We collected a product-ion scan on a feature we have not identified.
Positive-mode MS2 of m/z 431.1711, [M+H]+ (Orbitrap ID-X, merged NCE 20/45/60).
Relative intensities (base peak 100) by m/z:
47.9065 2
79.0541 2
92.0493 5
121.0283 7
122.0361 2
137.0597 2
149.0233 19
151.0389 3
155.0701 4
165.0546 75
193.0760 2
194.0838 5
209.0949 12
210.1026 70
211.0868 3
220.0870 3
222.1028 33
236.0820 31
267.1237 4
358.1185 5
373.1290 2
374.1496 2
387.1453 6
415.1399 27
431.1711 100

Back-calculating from [M+H]+, 431.1711 - 1.0073 yields a neutral mass of 430.1638 Da.
We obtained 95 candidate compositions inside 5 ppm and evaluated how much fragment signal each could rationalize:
C22H24F2N4OS -0.2 ppm, 96%
C24H22N4O4 -0.7 ppm, 99%
C12H22F4N10OS +0.8 ppm, 96%
C15H24FN8O4P -0.9 ppm, 97%
C18H23N8O3P +1.7 ppm, 99%
Coverage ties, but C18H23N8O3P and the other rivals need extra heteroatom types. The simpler C24H22N4O4 is right (-0.7 ppm; RDBE 16).
How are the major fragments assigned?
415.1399 C23H19N4O4+, loss of CH4
236.0820 C14H10N3O+, loss of C10H13NO3
222.1028 C14H12N3+, loss of C10H11NO4
210.1026 C13H12N3+, loss of C11H11NO4
165.0546 C9H9O3+, loss of C15H14N4O
Substructure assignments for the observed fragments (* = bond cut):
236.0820 *C(=O)Nc1ccc(-n2cnc3ccccc32)cc1
210.1026 *Nc1ccc(-n2cnc3ccccc32)cc1
165.0546 *C(=O)c1ccc(OC)c(OC)c1
In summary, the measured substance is O(C)c1ccc(C(=O)NCC(=O)Nc2ccc(-n3cnc4ccccc43)cc2)cc1OC, of composition C24H22N4O4.
